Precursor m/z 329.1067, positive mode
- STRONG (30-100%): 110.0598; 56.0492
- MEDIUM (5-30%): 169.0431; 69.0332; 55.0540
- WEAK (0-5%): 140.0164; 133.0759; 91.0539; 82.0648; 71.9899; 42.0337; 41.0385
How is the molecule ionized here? [M+H]+. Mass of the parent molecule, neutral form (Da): 328.0994. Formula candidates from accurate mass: C16H16N4O2S (+0.1 ppm), C24H12N2 (-1.9 ppm), C9H16N10S2 (-2.0 ppm), C14H21N2O3PS (-5.0 ppm); 35 CHNOPSFCl formulas within 5 ppm. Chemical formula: C16H16N4O2S. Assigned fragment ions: 169.0431 C7H9N2OS+. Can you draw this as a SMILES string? Cc1ccc(-c2noc(CSc3nc(=O)c(C)c(C)[nH]3)n2)cc1. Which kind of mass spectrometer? Orbitrap ID-X. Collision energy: NCE 60.
